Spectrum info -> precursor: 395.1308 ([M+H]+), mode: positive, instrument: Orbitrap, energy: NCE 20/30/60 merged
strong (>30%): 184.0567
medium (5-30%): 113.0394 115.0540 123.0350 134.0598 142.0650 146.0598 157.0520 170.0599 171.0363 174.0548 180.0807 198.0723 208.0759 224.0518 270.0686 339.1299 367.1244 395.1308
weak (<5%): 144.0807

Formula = C21H16F2N4O2
Smiles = Cc1c(C(=O)Nc2cccc3ccccc23)nnn1-c1ccc(OC(F)F)cc1
